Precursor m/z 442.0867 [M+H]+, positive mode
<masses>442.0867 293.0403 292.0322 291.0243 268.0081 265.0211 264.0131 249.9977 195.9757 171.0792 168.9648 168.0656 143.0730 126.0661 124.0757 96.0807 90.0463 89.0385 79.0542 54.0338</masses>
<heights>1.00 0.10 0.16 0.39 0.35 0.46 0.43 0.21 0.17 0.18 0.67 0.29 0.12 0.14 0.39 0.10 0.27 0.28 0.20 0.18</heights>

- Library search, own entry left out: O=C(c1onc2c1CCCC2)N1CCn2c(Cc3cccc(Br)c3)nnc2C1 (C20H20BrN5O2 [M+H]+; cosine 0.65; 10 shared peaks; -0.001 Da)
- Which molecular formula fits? C20H20BrN5O2
- Precursor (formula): C20H21BrN5O2+
- Key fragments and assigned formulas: 291.0243 C12H12BrN4+, 264.0131 C11H11BrN3+, 249.9977 C10H9BrN3+, 168.9648 C7H6Br+, 124.0757 C7H10NO+, 90.0463 C7H6+, 89.0385 C7H5+, 79.0542 C6H7+
- Ring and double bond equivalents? 13
- What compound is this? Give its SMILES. O=C(c1noc2c1CCCC2)N1CCn2c(Cc3cccc(Br)c3)nnc2C1
- Which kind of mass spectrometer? Orbitrap ID-X, MSn scans merged into one pseudo-MS2
- Collision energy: merged NCE 20/40/45/60
